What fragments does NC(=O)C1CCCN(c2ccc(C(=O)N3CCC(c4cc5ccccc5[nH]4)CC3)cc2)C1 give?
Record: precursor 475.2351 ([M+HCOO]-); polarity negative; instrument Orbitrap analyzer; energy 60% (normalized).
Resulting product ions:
strong (>30%): 44.998 170.097 182.097
medium (5-30%): 41.998 147.056 199.124 203.119 246.124
